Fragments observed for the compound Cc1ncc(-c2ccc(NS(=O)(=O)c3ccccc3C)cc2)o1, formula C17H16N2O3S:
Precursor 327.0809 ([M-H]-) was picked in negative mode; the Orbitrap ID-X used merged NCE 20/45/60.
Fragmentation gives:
strong (>30%): 155.017 [C7H7O2S-] 327.081 [C17H15N2O3S-]
medium (5-30%): 63.962 [O2S-] 91.055 [C7H7-] 172.064 [C10H8N2O-] 284.064 [C15H12N2O2S-]
weak (<5%): 107.050 137.006 [C7H5OS-] 154.010 [C7H6O2S-] 220.101
